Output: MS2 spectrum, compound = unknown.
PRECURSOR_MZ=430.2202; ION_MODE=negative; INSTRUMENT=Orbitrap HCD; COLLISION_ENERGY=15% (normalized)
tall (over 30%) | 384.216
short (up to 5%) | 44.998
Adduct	[M+HCOO]-
Fragments	384.216 C19H26N7O2-
Formula	C19H27N7O2
Smiles	C1C(C(=O)NCC2CC(O)CN2c2cc(N(C)C)ncn2)CC1n1ccnc1
